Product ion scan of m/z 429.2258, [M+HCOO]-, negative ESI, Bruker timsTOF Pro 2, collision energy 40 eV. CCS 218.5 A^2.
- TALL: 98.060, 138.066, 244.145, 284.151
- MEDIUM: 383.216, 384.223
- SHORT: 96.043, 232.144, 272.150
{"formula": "C20H28N6O2", "smiles": "c1(C)nn(C)cc1C(=O)N1CC(CNC(=O)C2(C)CC2)C(c2cncn2C)C1"}
